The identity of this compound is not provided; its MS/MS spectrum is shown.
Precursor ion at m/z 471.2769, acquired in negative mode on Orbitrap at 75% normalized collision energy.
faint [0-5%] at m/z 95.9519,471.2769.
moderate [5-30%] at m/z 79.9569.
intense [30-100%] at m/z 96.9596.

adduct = [M-H]-
neutral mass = 472.2859
precursor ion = C25H43O6S-
fragments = 96.9596 HO4S-, 79.9569 O3S-
diagnostic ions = 96.9596 = hydrogen sulfate; 79.9569 = SO3 radical anion
formula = C25H44O6S
rdbe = 4
groups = alcohol, sulfate ester, steroid-type tetracycle
smiles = CCC1C(O)C2C3CCC(C(C)CCOS(=O)(=O)O)C3(C)CCC2C2(C)CCC(O)CC12
